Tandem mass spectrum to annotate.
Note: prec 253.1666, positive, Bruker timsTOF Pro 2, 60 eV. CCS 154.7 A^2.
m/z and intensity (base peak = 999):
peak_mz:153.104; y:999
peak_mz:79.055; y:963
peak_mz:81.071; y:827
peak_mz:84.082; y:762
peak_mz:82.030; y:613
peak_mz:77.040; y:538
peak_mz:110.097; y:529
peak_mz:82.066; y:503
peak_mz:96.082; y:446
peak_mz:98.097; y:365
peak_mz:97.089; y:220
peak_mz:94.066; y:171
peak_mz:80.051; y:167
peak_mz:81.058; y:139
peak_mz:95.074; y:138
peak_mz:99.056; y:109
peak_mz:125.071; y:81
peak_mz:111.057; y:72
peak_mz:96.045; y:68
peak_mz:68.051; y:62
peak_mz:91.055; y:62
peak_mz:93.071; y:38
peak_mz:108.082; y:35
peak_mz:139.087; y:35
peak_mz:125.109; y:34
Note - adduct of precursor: [M+H]+
Molecular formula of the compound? C12H20N4O2
SMILES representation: C(NC(=O)NC)C1CCCCN1Cc1ccon1
